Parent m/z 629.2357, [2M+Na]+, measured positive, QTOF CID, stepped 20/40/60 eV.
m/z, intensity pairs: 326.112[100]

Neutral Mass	303.1219
Formula	C15H17N3O4
Fragments	326.112 C15H17N3NaO4+
